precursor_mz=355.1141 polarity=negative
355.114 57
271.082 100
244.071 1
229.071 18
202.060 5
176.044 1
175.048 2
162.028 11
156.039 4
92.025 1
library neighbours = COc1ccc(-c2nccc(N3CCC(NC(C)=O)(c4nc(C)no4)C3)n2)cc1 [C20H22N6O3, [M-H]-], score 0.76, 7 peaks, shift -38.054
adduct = [M-H]-
formula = C14H15F3N6O2
smiles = CC(=O)NC1(c2nc(C)no2)CCN(c2nccc(C(F)(F)F)n2)C1
instrument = Bruker timsTOF Pro 2
collision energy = stepped 20/40/60 eV
ccs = 181.9
